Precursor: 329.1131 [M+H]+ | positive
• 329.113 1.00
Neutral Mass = 328.1059
Formula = C17H16N2O5
Rdbe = 11
Instrument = Orbitrap ID-X
Collision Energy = NCE 20
